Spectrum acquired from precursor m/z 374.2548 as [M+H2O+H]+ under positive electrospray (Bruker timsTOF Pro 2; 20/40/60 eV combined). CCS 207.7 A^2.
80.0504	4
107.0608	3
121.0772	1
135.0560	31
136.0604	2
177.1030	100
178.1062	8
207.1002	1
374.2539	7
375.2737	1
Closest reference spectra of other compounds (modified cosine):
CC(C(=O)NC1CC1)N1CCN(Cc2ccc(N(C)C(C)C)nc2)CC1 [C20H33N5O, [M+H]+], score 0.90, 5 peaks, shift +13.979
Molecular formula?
C20H29N5O
Label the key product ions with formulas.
177.1030 C10H13N2O+, 135.0560 C7H7N2O+, 107.0608 C6H7N2+, 80.0504 C5H6N+
Functional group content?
tertiary amine, urea, benzene ring, piperidine, imidazole
Name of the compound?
1-{[2-(1H-imidazol-1-yl)phenyl]methyl}-3-{[1-(propan-2-yl)piperidin-3-yl]methyl}urea
Molecular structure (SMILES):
n1ccn(-c2ccccc2CNC(=O)NCC2CCCN(C(C)C)C2)c1
